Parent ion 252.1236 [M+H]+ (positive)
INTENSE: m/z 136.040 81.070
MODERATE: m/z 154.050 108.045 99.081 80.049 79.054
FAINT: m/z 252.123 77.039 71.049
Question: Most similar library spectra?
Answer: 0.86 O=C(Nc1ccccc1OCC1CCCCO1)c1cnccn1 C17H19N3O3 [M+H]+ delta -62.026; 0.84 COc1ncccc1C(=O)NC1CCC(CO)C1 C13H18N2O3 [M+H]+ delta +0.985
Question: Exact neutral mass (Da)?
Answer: 251.1158
Question: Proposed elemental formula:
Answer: C13H17NO4
Question: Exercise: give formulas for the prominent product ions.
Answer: 136.040 C7H6NO2+; 108.045 C6H6NO+; 99.081 C6H11O+; 81.070 C6H9+; 79.054 C6H7+
Question: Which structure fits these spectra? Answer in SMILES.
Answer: Cc1ccc(C(=O)OCCC2CCCO2)c(=O)[nH]1
Question: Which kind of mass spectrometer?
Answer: Bruker timsTOF Pro 2
Question: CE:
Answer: 20/40/60 eV combined
Question: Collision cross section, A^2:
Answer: 153.4
